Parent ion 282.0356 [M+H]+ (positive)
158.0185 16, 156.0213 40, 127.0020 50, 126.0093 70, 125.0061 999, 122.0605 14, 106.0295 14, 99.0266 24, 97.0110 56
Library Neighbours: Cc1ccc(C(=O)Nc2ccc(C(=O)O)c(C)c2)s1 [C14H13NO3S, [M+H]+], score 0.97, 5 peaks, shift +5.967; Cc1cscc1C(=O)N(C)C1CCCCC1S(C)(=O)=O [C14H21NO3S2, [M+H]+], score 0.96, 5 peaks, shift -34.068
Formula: C13H12ClNO2S
Precursor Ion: C13H13ClNO2S+
Groups: amide; methoxy; benzene ring; thiophene; aryl chloride
Smiles: COc1ccc(NC(=O)c2ccc(C)s2)cc1Cl
Instrument: Bruker timsTOF Pro 2
Collision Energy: 40 eV
Ccs: 163.2
